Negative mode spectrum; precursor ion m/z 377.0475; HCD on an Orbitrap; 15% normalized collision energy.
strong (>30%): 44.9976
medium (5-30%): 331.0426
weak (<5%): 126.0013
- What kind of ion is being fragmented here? [M+HCOO]-
- Molecule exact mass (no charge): 332.0499
- What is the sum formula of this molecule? C15H13ClN4OS
- Which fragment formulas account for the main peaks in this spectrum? 331.0426 C15H12ClN4OS-
- Connectivity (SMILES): O=C(NCc1cn(Cc2ccccc2Cl)nn1)c1cccs1
